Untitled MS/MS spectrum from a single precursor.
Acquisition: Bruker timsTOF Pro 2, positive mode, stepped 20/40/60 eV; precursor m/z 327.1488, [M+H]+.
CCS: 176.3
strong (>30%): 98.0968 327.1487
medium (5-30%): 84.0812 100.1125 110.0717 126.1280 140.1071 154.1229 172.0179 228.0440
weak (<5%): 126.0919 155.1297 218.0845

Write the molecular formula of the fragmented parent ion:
C14H23N4O3S+
Determine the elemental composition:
C14H22N4O3S
Degree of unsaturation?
6
Structure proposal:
CC(C(=O)N1CCCCCC1)S(=O)(=O)c1n[nH]c(C2CC2)n1
